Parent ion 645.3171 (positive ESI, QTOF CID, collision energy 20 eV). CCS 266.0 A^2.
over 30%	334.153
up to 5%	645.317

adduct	[2M+Na]+
neutral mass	311.1634
formula	C18H21N3O2
precursor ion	C36H42N6NaO4+
